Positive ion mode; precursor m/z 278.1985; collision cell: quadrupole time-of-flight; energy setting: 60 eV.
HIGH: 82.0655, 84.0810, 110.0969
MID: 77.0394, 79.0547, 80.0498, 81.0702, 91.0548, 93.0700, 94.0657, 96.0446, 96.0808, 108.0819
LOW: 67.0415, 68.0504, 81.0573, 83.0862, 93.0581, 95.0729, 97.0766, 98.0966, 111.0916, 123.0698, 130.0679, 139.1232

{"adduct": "[M+H]+", "precursor_ion": "C14H24N5O+", "fragments": "110.0969 C7H12N+; 84.0810 C5H10N+; 82.0655 C5H8N+; 81.0702 C6H9+; 77.0394 C6H5+", "formula": "C14H23N5O", "rdbe": "6", "smiles": "CCc1c(C(=O)NC2CCNC23CCC3)nnn1CC"}
